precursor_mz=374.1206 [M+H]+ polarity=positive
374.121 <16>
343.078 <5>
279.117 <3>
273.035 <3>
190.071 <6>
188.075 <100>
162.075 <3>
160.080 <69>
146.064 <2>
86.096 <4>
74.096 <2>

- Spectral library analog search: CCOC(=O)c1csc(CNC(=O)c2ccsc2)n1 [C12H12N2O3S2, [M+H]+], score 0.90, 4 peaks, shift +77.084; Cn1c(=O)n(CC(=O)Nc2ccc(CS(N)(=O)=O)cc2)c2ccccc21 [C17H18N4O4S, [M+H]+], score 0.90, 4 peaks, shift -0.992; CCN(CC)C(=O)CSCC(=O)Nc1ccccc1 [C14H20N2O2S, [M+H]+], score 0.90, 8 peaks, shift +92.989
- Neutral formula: C15H23N3O4S2
- In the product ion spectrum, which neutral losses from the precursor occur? CH5N (methylamine) to 343.078
- Please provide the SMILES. C(SCC(=O)N(CC)CC)C(=O)Nc1ccc(S(=O)(=O)NC)cc1
- MS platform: Bruker timsTOF Pro 2
- Collision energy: 20 eV
- Collision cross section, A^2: 197.0
